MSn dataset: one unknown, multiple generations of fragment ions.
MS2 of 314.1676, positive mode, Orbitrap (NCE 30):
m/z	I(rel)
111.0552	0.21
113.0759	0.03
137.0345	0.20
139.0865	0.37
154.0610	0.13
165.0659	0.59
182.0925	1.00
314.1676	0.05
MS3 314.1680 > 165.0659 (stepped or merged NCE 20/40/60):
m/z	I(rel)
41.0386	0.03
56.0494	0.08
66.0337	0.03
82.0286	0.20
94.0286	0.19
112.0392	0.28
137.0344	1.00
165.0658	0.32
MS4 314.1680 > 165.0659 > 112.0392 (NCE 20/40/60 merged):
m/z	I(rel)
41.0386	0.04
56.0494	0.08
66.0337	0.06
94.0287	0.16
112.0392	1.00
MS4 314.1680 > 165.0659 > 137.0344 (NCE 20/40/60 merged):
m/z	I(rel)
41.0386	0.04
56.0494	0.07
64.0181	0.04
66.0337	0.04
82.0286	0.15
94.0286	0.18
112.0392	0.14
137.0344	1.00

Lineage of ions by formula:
C15H22F2N3O2+ -(C7H13F2N)-> C8H9N2O2+ -(C3H3N)-> C5H6NO2+
C15H22F2N3O2+ -(C7H13F2N)-> C8H9N2O2+ -(C2H4)-> C6H5N2O2+
{"adduct": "[M+H]+", "formula": "C15H21F2N3O2", "smiles": "CCOc1cccc(NC(=O)NC2(C)CCC(F)(F)CC2)n1"}
